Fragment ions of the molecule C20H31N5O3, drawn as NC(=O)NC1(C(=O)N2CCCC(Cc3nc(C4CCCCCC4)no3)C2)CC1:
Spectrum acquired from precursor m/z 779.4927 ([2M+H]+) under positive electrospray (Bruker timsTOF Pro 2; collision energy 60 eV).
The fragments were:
99.0554	3	C4H7N2O+
126.0918	12	C7H12NO+
127.0507	6	C5H7N2O2+
139.1228	12	C8H15N2+
264.2079	100	C15H26N3O+
329.2334	7	C19H29N4O+
347.2445	9	C19H31N4O2+
373.2234	11	C20H29N4O3+
Collision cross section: 279.5
